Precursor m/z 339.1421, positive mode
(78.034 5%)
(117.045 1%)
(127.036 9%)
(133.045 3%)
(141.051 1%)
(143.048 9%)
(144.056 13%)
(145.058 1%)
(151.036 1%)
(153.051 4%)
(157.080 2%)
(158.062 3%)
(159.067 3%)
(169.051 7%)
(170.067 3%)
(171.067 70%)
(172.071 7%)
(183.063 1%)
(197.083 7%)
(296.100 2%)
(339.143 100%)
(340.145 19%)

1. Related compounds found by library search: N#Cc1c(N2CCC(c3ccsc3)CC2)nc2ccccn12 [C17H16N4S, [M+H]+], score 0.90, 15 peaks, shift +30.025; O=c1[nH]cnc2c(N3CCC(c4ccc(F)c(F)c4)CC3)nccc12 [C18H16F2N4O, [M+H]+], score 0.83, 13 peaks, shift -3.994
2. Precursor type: [M+H]+
3. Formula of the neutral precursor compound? C19H16F2N4
4. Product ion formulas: 197.083 C11H9N4+; 171.067 C9H7N4+; 169.051 C9H5N4+; 153.051 C9H7F2+; 144.056 C8H6N3+; 143.048 C8H5N3+; 127.036 C7H5F2+
5. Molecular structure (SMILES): N#Cc1c(N2CCC(c3ccc(F)c(F)c3)CC2)nc2ccccn12
6. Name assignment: 2-[4-(3,4-difluorophenyl)piperidin-1-yl]imidazo[1,2-a]pyridine-3-carbonitrile
7. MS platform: Bruker timsTOF Pro 2
8. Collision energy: stepped 20/40/60 eV
9. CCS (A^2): 184.7
